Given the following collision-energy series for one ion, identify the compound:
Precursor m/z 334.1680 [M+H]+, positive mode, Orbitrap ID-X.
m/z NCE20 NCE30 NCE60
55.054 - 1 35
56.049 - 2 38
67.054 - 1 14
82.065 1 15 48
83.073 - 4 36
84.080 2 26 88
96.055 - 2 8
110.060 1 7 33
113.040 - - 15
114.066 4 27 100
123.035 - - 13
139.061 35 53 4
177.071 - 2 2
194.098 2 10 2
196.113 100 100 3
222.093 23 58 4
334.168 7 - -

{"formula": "C16H20FN5O2", "smiles": "Cn1cnc(CNC(=O)N2CCCC2COc2ccc(F)cc2)n1"}
